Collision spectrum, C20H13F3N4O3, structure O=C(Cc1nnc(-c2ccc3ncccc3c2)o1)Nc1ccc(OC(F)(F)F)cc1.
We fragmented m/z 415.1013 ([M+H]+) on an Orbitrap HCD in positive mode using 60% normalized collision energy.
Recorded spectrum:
116.0490 7 = C8H6N+
128.0490 8 = C9H6N+
129.0569 3
134.0596 8 = C8H8NO+
143.0600 8
155.0599 28
171.0549 100
172.0625 4
211.0734 3
238.0609 4 = C13H8N3O2+
